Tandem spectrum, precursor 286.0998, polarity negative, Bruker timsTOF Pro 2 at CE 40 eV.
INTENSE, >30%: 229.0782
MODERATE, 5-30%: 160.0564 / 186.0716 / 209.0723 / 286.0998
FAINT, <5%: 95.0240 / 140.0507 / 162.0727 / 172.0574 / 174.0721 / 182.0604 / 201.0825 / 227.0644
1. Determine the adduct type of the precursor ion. [M-H]-
2. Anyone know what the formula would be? C15H14FN3O2
3. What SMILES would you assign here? CNC(=O)c1cnc(C=Cc2ccc(C)c(F)c2)[nH]c1=O
4. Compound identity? 2-[2-(3-fluoro-4-methylphenyl)ethenyl]-N-methyl-6-oxo-1,6-dihydropyrimidine-5-carboxamide
